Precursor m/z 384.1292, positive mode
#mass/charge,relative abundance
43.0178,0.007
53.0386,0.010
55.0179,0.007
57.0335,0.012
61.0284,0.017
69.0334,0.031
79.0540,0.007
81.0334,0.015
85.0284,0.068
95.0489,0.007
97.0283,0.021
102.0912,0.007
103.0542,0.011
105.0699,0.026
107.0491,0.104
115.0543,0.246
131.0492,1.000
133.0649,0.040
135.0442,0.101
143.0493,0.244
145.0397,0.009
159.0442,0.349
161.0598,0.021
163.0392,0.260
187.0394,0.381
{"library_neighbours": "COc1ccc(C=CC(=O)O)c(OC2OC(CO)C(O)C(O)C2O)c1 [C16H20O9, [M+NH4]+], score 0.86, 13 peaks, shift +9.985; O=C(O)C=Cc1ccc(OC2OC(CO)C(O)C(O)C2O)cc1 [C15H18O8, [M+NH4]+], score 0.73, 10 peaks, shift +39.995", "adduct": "[M+NH4]+", "neutral_mass": "366.0951", "candidate_formulas": "C17H18O9 (+0.8 ppm), C12H23N4O3PS2 (+1.2 ppm), C12H25Cl2FN2O3S (+1.8 ppm), C16H22ClF2O3P (-2.6 ppm), C14H15F5N4S (+4.4 ppm); 69 CHNOPSFCl formulas within 5 ppm", "formula": "C17H18O9", "fragments": "187.0394 C11H7O3+; 159.0442 C10H7O2+; 131.0492 C9H7O+", "class": "Organic oxygen compounds > Organooxygen compounds > Carbohydrates and carbohydrate conjugates", "smiles": "O=C(O)C=Cc1ccc2occc2c1OC1OC(CO)C(O)C(O)C1O", "instrument": "Orbitrap ID-X", "collision_energy": "NCE 60%"}
